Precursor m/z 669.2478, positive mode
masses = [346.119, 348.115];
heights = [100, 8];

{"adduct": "[2M+Na]+", "neutral_mass": "323.1288", "formula": "C17H22ClNO3", "groups": "amide, benzene ring, aryl chloride", "smiles": "c1(Cl)ccccc1C1(C(=O)N2CC(OCC)C2)CCOCC1", "instrument": "Bruker timsTOF Pro 2", "collision_energy": "40 eV", "ccs": "257.9"}
